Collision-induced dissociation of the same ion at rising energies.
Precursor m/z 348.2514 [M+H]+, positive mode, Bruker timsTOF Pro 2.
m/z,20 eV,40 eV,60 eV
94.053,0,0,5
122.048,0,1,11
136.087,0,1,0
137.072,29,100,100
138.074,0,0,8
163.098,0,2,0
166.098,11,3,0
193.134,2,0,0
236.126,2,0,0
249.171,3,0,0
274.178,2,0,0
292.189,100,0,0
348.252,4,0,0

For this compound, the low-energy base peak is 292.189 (C13H22N7O+) and the high-energy base peak is 137.072 (C7H9N2O+).
Q: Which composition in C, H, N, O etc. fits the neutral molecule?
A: C17H29N7O
Q: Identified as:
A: 1-tert-butyl-N-[(1-butyl-1H-1,2,3,4-tetrazol-5-yl)methyl]-5-(propan-2-yl)-1H-pyrazole-3-carboxamide
Q: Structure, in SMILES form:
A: CCCCn1nnnc1CNC(=O)c1cc(C(C)C)n(C(C)(C)C)n1
